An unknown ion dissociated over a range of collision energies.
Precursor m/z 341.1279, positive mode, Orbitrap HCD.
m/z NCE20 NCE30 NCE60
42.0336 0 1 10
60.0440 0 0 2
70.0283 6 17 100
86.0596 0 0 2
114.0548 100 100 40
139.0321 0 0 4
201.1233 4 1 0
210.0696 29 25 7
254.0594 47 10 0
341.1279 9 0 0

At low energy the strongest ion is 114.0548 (C5H8NO2+), but at high energy 70.0283 (C3H4NO+) outgrows it.
Question: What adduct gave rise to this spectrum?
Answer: [M+H]+
Question: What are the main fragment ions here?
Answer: 254.0594 C10H12N3O3S+; 210.0696 C9H12N3OS+; 114.0548 C5H8NO2+; 70.0283 C3H4NO+; 42.0336 C2H4N+
Question: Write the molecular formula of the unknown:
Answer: C14H20N4O4S
Question: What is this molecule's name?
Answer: N-(5-methyl-1,3-thiazol-2-yl)-N-(morpholine-4-carbonyl)morpholine-4-carboxamide
Question: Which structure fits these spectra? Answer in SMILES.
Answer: N1(C(=O)N(C(=O)N2CCOCC2)c2ncc(C)s2)CCOCC1
